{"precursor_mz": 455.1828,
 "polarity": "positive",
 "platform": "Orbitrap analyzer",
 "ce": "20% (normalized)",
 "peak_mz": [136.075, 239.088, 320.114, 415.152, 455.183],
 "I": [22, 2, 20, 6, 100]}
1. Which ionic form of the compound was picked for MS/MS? [M+H]+
2. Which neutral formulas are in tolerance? C25H22N6O3 (+0.4 ppm), C20H25F3N6OS (-1.6 ppm), C22H23FN6O4 (-2.1 ppm), C19H23N10O2P (+2.7 ppm), C19H32FO9P (-2.8 ppm); 118 CHNOPSFCl formulas within 5 ppm
3. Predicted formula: C25H22N6O3
4. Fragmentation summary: 415.152 C22H19N6O3+, 320.114 C17H14N5O2+, 136.075 C8H10NO+
5. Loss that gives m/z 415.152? C3H4
6. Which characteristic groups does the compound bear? amide; benzene ring; pyrrolidine; imidazole; pyrimidine; alkyne
7. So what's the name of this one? Tirabrutinib
8. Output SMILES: CC#CC(=O)N1CCC(n2c(=O)n(-c3ccc(Oc4ccccc4)cc3)c3c(N)ncnc32)C1
